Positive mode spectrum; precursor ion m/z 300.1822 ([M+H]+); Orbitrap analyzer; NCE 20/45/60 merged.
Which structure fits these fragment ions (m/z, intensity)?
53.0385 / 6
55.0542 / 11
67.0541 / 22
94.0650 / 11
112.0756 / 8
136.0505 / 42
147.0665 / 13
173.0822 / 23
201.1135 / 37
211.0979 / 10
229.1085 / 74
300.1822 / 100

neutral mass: 299.1746
precursor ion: C16H22N5O+
fragments: 229.1085 C12H13N4O+, 201.1135 C11H13N4+, 173.0822 C9H9N4+, 147.0665 C7H7N4+, 67.0541 C5H7+
formula: C16H21N5O
smiles: C1CC(C(=O)NCC2CC2)CN(c2ncnc3[nH]ccc23)C1
